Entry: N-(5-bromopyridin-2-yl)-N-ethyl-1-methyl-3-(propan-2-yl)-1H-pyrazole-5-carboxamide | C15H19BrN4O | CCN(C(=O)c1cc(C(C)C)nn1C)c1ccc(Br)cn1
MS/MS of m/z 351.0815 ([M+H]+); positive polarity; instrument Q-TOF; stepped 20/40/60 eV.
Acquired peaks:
mz,intensity,formula
76.0183,4,C5H2N+
81.0449,6,C4H5N2+
83.0603,8,C4H7N2+
108.0560,6,
108.0684,8,C6H8N2+
109.0398,14,C5H5N2O+
123.0558,4,
136.0634,5,C7H8N2O+
150.1032,18,C8H12N3+
151.0873,100,C8H11N2O+
155.9449,45,C5H3BrN+
178.1347,4,C10H16N3+
198.9508,54,C6H4BrN2O+
226.9818,19,C8H8BrN2O+
253.0042,4,
323.0865,4,C14H20BrN4+
351.0817,97,C15H20BrN4O+
